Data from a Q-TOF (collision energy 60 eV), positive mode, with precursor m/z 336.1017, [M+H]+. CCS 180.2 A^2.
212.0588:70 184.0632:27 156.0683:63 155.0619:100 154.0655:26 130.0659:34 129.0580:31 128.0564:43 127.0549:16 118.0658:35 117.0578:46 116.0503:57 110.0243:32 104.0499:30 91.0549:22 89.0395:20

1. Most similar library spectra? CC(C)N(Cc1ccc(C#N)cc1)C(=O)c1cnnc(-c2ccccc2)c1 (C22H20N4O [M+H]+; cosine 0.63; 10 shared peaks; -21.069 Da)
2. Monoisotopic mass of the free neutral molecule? 335.0940
3. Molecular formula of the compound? C15H17N3O4S
4. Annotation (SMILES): CCNS(=O)(=O)c1ccc2c(c1)N(C(=O)c1cc(C)on1)CC2
5. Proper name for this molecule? N-ethyl-1-(5-methyl-1,2-oxazole-3-carbonyl)-2,3-dihydro-1H-indole-6-sulfonamide
